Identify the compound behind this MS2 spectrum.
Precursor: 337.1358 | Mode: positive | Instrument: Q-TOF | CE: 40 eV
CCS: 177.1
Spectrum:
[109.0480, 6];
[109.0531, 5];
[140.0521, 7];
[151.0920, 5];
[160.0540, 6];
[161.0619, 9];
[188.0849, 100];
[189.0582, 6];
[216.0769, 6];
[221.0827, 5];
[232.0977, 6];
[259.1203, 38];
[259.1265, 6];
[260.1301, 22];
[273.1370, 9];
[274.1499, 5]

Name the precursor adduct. [M+Na]+. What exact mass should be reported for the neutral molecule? 314.1464. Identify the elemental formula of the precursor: C15H23FN2NaO2S+. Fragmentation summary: 260.1301 C13H18FN2NaO+; 259.1203 C13H17FN2NaO+; 188.0849 C10H12FNNa+. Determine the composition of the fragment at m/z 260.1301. C13H18FN2NaO+. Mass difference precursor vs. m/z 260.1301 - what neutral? C2H5OS. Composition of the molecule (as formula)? C15H23FN2O2S. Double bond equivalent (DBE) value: 5. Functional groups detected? urea, benzene ring, aryl fluoride. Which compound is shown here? 1-[1-(4-fluoro-3,5-dimethylphenyl)ethyl]-3-(1-methanesulfinylpropan-2-yl)urea. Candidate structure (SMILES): Cc1cc(C(C)NC(=O)NC(C)CS(C)=O)cc(C)c1F.
